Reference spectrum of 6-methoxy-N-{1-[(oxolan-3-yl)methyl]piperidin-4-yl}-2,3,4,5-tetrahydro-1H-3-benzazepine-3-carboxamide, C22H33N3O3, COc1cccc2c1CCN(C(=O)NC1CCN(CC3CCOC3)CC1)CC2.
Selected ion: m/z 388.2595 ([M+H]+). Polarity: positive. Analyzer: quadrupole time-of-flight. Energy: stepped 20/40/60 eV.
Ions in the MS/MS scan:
# m/e	Abund	label
98.0969	0.181	C6H12N+
139.0870	0.164	C7H11N2O+
161.0962	0.315	C11H13O+
162.0929	0.130	C10H12NO+
178.1232	0.170	C11H16NO+
204.1024	0.279	C12H14NO2+
211.1445	0.752	C11H19N2O2+
388.2612	1.000	C22H34N3O3+
